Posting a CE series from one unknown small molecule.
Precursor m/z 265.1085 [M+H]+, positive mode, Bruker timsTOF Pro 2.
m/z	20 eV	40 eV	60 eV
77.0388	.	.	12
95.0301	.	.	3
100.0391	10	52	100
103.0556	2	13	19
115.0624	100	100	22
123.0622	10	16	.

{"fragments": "123.0622 C8H8F+, 115.0624 C3H7N4O+, 77.0388 C6H5+", "formula": "C12H13FN4O2", "smiles": "COc1nc(NC(=O)C(C)c2cccc(F)c2)n[nH]1", "name": "2-(3-fluorophenyl)-N-(5-methoxy-1H-1,2,4-triazol-3-yl)propanamide"}
